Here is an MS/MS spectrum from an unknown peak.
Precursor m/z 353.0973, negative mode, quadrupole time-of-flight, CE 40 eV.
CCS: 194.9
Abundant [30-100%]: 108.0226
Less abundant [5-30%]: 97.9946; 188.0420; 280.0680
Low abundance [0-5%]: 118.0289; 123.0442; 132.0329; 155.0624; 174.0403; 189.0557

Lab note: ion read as [M-H]-, so M = 353.0973 + 1.0073 = 354.1046 Da.
formula_candidates=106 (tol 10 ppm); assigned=C19H18N2O3S; error=+2.2 ppm; rdbe=12
Going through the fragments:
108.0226 C6H4O2-, loss of C13H13N2OS
97.9946 C3H2N2S-, loss of C16H15O3
Structural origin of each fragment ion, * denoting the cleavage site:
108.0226 *Oc1ccc(O*)cc1
97.9946 *Nc1ncc(*)s1
Formula C19H18N2O3S - structure COc1ccc(OCC(=O)Nc2ncc(Cc3ccccc3)s2)cc1.
